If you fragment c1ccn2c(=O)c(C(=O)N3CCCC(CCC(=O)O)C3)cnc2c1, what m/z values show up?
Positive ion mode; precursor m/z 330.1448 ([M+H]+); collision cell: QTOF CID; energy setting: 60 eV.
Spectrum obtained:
- above 30% of base peak: 78.034 [C5H4N+]	105.045
- 5-30%: 96.082 [C6H10N+]	147.056 [C8H7N2O+]	173.036 [C9H5N2O2+]
- below 5%: 96.045 [C5H6NO+]	119.061 [C7H7N2+]
CCS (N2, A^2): 172.9
